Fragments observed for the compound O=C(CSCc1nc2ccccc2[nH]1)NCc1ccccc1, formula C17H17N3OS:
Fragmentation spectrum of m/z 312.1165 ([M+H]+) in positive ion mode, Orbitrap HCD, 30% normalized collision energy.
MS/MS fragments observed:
dominant (over 30%): [205.0430 [C10H9N2OS+], 163.0323 [C8H7N2S+]]
intermediate (5 to 30%): [312.1165 [C17H18N3OS+], 150.0912 [C9H12NO+], 131.0603 [C8H7N2+], 91.0541 [C7H7+]]
minor (up to 5%): [177.0480 [C9H9N2S+], 132.0682 [C8H8N2+]]
